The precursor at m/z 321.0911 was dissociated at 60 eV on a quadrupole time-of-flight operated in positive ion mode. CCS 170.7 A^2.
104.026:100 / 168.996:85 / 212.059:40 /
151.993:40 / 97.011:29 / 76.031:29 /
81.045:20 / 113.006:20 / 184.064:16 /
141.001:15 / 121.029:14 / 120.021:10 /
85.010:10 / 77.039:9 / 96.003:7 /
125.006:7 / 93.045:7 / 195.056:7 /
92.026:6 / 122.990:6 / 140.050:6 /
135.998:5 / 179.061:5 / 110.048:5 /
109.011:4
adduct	[M+H]+
formula	C15H16N2O4S
groups	amide; sulfone; methoxy; benzene ring; pyridine
smiles	CCS(=O)(=O)c1ccccc1C(=O)Nc1cccnc1OC
name	2-(ethanesulfonyl)-N-(2-methoxypyridin-3-yl)benzamide
